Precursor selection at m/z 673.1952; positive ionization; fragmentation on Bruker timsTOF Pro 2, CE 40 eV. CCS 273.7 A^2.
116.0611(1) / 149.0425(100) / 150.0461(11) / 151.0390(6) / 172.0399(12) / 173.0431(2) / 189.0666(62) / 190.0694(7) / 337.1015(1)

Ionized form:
[2M+H]+
Elemental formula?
C19H16N2O2S
Ion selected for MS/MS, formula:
C38H33N4O4S2+
Fragment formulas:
189.0666 C10H9N2O2+, 172.0399 C10H6NO2+, 149.0425 C9H9S+
Tentative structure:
O=C(NC1CCSc2ccccc21)c1cc2ccccc2c(=O)[nH]1
